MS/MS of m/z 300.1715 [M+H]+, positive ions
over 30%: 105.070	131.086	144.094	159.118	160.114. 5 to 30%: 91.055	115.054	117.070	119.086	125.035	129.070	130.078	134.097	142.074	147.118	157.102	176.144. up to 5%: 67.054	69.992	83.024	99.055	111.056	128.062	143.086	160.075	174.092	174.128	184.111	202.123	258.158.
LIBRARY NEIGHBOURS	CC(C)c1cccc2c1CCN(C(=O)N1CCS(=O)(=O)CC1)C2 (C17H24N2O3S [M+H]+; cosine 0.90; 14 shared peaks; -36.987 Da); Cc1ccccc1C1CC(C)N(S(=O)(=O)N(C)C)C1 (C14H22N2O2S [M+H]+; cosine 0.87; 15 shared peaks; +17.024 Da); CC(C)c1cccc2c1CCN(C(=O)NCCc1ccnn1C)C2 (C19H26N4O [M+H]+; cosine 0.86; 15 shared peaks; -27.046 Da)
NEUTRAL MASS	299.1634
FORMULA	C17H21N3O2
GROUPS	urea; benzene ring
SMILES	Cc1cc(NC(=O)N2CCc3c(cccc3C(C)C)C2)no1
INSTRUMENT	Bruker timsTOF Pro 2
COLLISION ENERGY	40 eV
CCS	176.8
